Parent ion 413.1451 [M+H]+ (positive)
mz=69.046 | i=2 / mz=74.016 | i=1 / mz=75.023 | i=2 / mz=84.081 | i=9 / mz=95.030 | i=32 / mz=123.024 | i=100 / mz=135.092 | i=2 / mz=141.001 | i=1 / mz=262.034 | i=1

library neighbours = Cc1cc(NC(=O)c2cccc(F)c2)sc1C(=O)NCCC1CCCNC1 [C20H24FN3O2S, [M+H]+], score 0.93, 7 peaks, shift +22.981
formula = C21H21FN4O2S
fragments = 123.024 C7H4FO+; 95.030 C6H4F+; 84.081 C5H10N+
diagnostic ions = 84.081 = tetrahydropyridinium (piperidine type)
rdbe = 13
groups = amide, benzene ring, piperidine, thiophene, imidazole, aryl fluoride
smiles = Cc1cc(NC(=O)c2cccc(F)c2)sc1C(=O)N1CCCCC1c1ncc[nH]1
instrument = Bruker timsTOF Pro 2
collision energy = 60 eV
ccs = 203.7
